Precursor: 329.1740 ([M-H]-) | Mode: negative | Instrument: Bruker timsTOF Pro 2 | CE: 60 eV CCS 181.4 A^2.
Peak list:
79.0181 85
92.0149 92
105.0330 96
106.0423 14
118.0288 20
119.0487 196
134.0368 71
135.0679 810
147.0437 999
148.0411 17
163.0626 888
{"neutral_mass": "330.1804", "precursor_ion": "C16H21N6O2-", "formula": "C16H22N6O2", "smiles": "O=C(NCc1nc(-c2ccco2)n[nH]1)NCC1CCN(C2CC2)C1"}
